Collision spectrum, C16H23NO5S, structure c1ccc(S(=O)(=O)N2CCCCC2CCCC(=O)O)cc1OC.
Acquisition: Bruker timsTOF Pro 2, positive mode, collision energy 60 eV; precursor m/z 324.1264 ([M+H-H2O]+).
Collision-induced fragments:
BIG PEAKS (>30%): 77.0389 [C6H5+], 92.0261 [C6H4O+] | MID-SIZE PEAKS (5-30%): 107.0498 [C7H7O+], 63.0235 [C5H3+], 79.0545 [C6H7+], 96.0811 [C6H10N+] | SMALL PEAKS (<5%): 64.0313 [C5H4+], 124.1126 [C8H14N+]
Collision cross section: 171.9
